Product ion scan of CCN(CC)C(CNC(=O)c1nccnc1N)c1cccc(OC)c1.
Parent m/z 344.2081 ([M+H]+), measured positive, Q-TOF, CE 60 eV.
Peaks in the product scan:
[67.030,183]
[77.039,24] <C6H5+>
[91.055,260] <C7H7+>
[94.040,1000] <C4H4N3+>
[103.055,24] <C8H7+>
[105.070,48] <C8H9+>
[118.041,25] <C6H4N3+>
[118.065,113] <C8H8N+>
[121.065,108] <C8H9O+>
[135.068,52] <C6H7N4+>
[150.092,109] <C9H12NO+>
[222.066,24] <C13H8N3O+>
Collision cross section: 181.2
